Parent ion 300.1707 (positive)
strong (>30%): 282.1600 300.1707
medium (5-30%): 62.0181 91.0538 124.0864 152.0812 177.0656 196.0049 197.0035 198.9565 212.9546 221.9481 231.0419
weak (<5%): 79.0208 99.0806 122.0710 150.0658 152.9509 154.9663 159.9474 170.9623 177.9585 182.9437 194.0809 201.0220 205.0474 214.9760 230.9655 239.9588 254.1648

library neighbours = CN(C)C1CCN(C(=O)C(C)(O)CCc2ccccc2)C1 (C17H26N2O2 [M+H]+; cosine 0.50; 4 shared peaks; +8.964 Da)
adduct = [M+H]+
formula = C17H21N3O2
fragments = 282.1600 C17H20N3O+, 124.0864 C6H10N3+, 91.0538 C7H7+
diagnostic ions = 91.0538 = benzyl/tropylium
smiles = CC(O)(CCc1ccccc1)C(=O)N1CCCc2[nH]ncc21
name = 2-hydroxy-2-methyl-4-phenyl-1-{2H,4H,5H,6H,7H-pyrazolo[4,3-b]pyridin-4-yl}butan-1-one
instrument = Orbitrap ID-X
collision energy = NCE 20
